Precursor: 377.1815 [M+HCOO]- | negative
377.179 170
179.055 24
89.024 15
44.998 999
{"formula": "C16H28O7", "fragments": "44.998 CHO2-", "class": "Terpene glycosides", "np_class": "Terpenoids > Monoterpenoids > Acyclic monoterpenoids", "groups": "alcohol, glycoside, prenyl", "name": "Rosiridin", "smiles": "CC(C)=CCC(O)C(C)=CCOC1OC(CO)C(O)C(O)C1O", "main_family": "Crassulaceae", "instrument": "Orbitrap ID-X", "collision_energy": "NCE 15%"}
